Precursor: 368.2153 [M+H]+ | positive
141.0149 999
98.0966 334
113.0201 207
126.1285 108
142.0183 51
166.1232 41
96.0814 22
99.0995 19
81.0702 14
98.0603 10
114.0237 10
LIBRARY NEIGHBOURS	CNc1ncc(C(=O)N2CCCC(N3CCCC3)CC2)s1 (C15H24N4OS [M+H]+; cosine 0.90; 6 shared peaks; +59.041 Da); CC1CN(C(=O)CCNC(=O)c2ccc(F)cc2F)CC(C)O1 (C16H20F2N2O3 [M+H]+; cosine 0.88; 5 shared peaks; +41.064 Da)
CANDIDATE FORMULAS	C19H27F2N3O2 (+2.4 ppm), C19H30FN3OS (-3.6 ppm), C15H34N3O3PS (+5.9 ppm), C12H24F3N9O (+6.6 ppm); 37 CHNOPSFCl formulas within 10 ppm
FORMULA	C19H27F2N3O2
PRECURSOR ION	C19H28F2N3O2+
FRAGMENTS	141.0149 C7H3F2O+; 126.1285 C8H16N+; 113.0201 C6H3F2+; 98.0966 C6H12N+
GROUPS	amide, tertiary amine, benzene ring, piperidine, aryl fluoride
SMILES	CN(C)CC1CCN(C(=O)CCCNC(=O)c2ccc(F)cc2F)CC1
INSTRUMENT	Bruker timsTOF Pro 2
COLLISION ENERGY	60 eV
CCS	178.1
